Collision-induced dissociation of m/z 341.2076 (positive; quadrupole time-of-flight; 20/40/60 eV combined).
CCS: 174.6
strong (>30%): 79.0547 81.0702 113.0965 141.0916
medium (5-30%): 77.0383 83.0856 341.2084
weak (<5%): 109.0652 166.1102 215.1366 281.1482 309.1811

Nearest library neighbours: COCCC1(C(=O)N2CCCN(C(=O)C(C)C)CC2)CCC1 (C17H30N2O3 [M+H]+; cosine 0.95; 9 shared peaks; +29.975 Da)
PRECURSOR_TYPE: [M+H]+
Anyone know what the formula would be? C17H28N2O5
Assigned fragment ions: 141.0916 C8H13O2+, 113.0965 C7H13O+, 83.0856 C6H11+, 81.0702 C6H9+, 79.0547 C6H7+
Compound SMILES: COCCC1(C(=O)N2CCN(C3(C(=O)O)CCOC3)CC2)CCC1
